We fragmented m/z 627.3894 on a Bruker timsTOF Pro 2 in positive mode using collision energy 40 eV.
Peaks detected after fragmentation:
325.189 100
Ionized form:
[2M+Na]+
Empirical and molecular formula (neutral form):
C18H26N2O2
Which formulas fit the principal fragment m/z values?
325.189 C18H26N2NaO2+
